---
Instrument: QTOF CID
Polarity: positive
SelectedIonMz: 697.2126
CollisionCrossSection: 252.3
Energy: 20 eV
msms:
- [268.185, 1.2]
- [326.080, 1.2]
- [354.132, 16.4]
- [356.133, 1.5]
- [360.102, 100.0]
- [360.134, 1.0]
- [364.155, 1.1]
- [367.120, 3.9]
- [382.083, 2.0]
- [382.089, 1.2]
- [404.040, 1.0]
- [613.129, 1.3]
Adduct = [2M+Na]+
Formula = C17H17F2NO4
Precursor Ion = C34H34F4N2NaO8+
Smiles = O=C(O)C1(C(=O)N2CCC(Oc3cc(F)cc(F)c3)C2)CC=CC1
